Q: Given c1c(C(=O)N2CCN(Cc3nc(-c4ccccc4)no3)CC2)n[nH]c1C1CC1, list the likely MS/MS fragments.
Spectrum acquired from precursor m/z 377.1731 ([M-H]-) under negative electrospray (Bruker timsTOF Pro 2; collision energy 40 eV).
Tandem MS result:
+++ (over 30%)	107.0610 176.0825 219.1253 231.1251
++ (5 to 30%)	133.0754 150.0669 158.0482 203.0936
